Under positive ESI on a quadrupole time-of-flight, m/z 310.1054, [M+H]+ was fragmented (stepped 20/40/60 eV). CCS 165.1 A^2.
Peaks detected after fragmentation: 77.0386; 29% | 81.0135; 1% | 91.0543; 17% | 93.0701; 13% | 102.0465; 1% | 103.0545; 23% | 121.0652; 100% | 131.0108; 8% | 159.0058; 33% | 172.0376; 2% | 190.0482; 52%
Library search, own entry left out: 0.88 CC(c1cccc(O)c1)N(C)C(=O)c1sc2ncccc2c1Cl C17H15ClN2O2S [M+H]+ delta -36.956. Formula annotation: C16H14F3NO2. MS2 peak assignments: 190.0482 C8H7F3NO+, 159.0058 C7H2F3O+, 131.0108 C6H2F3+, 121.0652 C8H9O+, 103.0545 C8H7+, 93.0701 C7H9+, 91.0543 C7H7+, 77.0386 C6H5+. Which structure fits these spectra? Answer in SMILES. CC(c1cccc(O)c1)N(C)C(=O)c1ccc(F)c(F)c1F.
